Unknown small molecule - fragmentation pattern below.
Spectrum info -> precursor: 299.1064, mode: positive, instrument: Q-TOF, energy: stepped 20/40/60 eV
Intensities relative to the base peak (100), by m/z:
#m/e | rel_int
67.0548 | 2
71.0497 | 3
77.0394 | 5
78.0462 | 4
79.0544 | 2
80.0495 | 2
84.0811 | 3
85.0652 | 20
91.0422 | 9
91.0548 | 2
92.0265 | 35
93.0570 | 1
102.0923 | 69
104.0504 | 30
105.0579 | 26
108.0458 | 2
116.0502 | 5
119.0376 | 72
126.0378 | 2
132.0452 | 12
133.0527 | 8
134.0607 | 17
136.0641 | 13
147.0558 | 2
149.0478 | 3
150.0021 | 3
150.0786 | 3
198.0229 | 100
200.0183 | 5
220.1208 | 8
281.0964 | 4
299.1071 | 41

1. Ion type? [M+H]+
2. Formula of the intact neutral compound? C13H18N2O4S
3. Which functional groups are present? amide; aniline nitrogen; sulfonamide; benzene ring
4. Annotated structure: CS(=O)(=O)Nc1ccccc1C(=O)NCC1CCCO1
